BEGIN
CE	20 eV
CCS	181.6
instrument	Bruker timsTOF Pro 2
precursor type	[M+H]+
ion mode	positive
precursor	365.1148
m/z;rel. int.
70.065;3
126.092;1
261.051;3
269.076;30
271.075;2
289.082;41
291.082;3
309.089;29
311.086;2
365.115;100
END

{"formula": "C15H19F3N2O3S", "groups": "amide, aniline nitrogen, benzene ring, pyrrolidine, trifluoromethyl", "smiles": "CCC(=O)N1CCC(Nc2ccc(S(C)(=O)=O)cc2C(F)(F)F)C1"}
